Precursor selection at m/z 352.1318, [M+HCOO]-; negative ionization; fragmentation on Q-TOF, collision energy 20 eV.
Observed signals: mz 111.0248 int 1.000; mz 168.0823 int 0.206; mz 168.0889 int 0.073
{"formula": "C15H18FN3O3", "smiles": "Cc1cc(CNC(=O)NCC(C)Oc2cccc(F)c2)no1"}
